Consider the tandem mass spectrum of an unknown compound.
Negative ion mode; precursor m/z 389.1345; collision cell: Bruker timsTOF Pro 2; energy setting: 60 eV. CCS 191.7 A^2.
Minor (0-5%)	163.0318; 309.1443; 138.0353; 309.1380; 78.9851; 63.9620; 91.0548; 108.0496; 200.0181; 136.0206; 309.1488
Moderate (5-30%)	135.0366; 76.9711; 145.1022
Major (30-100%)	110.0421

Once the [M-H]- adduct is accounted for, M = 389.1345 + 1.0073 = 390.1418 Da.
Got 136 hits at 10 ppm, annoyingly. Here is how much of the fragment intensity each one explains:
C21H27O3PS -0.2 ppm, 98%
C20H23FN2O3S +1.1 ppm, 100%
C12H19FN8O6 +1.6 ppm, 87%
C17H24F2N2O4S -1.8 ppm, 97%
C15H18F4N6O2 -2.5 ppm, 89%
Result: C20H23FN2O3S explains the most MS/MS signal at +1.1 ppm, RDBE 10.
My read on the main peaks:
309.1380 C19H18FN2O-, loss of CH4O2S
163.0318 C8H4FN2O-, loss of C12H18O2S
145.1022 C11H13-, loss of C9H9FN2O3S
135.0366 C7H4FN2-, loss of C13H18O3S
110.0421 C6H5FN-, loss of C14H17NO3S
76.9711 CHO2S-, loss of C19H21FN2O
Cleaved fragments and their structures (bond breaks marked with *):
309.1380 *Nc1ccc(F)cc1C(=O)N1CCC(Cc2ccccc2)CC1
110.0421 *Nc1ccc(F)cc1*
76.9711 *S(C)(=O)=O
Hit: N-[2-(4-benzylpiperidine-1-carbonyl)-4-fluorophenyl]methanesulfonamide, C20H23FN2O3S, O=S(C)(=O)Nc1ccc(F)cc1C(=O)N1CCC(Cc2ccccc2)CC1
